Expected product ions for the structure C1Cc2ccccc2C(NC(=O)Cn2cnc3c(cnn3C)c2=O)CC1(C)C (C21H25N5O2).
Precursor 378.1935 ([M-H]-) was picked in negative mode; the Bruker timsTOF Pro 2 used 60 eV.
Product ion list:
<5%: 163.0629 | 5-30%: 79.0301	106.0413	108.0554	134.0237 | >30%: 149.0470
